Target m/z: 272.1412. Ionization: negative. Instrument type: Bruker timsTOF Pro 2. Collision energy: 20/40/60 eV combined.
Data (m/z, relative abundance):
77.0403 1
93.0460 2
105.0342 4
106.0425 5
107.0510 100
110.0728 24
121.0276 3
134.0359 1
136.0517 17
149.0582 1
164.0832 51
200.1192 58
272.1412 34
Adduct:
[M-H]-
Which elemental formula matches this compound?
C15H19N3O2
In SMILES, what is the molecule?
CCc1c[nH]nc1NC(=O)C(C)Oc1ccc(C)cc1
